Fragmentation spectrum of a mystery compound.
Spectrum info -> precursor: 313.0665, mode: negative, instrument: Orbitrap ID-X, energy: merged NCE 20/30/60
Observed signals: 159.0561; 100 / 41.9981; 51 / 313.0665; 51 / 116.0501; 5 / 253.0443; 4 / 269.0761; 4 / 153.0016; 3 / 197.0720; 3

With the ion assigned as [M-H]-, the free molecule has mass 313.0665 + 1.0073 = 314.0738.
Against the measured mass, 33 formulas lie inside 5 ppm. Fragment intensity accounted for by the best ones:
C13H15FN2O4S +0.4 ppm, 100%
C11H9F3N6O2 -0.4 ppm, 96%
C12H13F2N4O2P -2.0 ppm, 97%
C8H16ClFN6O2S +3.1 ppm, 97%
C16H14N2O3S +4.0 ppm, 100%
Parsimony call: C16H14N2O3S (+4.0 ppm, RDBE 11) beats C13H15FN2O4S, which covers the fragments equally but needs more heteroatom kinds.
Fragment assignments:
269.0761 C15H13N2OS-, loss of carbon dioxide (CO2)
253.0443 C14H9N2OS-, loss of acetic acid (C2H4O2)
159.0561 C9H7N2O-, loss of C7H6O2S
153.0016 C7H5O2S-, loss of C9H8N2O
116.0501 C8H6N-, loss of C8H7NO3S
41.9981 CNO-, loss of C15H13NO2S; cyanate
Cleaved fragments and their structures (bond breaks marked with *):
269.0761 *CC(NC(=O)c1ccc2cc[nH]c2c1)c1cccs1
253.0443 *C(NC(=O)c1ccc2cc[nH]c2c1)c1cccs1
159.0561 *NC(=O)c1ccc2cc[nH]c2c1
153.0016 *C(CC(=O)O)c1cccs1
It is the C16H14N2O3S compound drawn as O=C(O)CC(NC(=O)c1ccc2cc[nH]c2c1)c1cccs1.
